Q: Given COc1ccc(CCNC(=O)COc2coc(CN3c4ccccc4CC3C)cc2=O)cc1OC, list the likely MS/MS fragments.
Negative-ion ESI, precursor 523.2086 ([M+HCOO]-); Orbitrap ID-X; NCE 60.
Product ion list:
44.998:38 94.029:25[C5H4NO-] 95.013:12[C5H3O2-] 116.050:30[C8H6N-] 123.008:18[C6H3O3-] 130.065:31[C9H8N-] 132.081:100[C9H10N-] 136.052:9[C8H8O2-]
